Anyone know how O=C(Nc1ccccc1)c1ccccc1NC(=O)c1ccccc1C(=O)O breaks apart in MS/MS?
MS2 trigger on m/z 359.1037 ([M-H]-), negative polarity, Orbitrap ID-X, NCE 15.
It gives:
**STRONG (>30%)** 211.0871 [C13H11N2O-]
**MEDIUM (5-30%)** 341.0940 [C21H13N2O3-] 315.1130 [C20H15N2O2-]
